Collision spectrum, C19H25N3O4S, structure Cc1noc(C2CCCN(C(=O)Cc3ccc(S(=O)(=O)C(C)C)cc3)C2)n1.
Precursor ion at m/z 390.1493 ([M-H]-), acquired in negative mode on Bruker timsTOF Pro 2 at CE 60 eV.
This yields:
{90.048:54.0 [C7H6-],95.025:6.9 [C4H3N2O-],106.043:13.5,108.033:3.4 [C5H4N2O-],116.027:7.1,118.032:5.0,122.050:6.1 [C6H6N2O-],128.052:10.2 [C9H6N-],132.021:14.7 [C6H2N3O-],144.045:4.0,150.067:28.2 [C7H8N3O-],153.068:11.4,154.010:100.0,164.082:2.7 [C8H10N3O-],197.065:2.6 [C10H13O2S-],223.044:4.0 [C11H11O3S-]}
CCS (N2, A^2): 205.1
